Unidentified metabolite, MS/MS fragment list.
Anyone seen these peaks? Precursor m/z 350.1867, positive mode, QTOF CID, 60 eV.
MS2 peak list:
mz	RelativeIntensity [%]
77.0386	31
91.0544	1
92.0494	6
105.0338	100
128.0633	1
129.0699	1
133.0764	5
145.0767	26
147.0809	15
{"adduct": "[M+H]+", "formula": "C21H23N3O2", "smiles": "CN(CCc1nc2ccccc2[nH]1)C(=O)C1(c2ccccc2)CCCO1"}
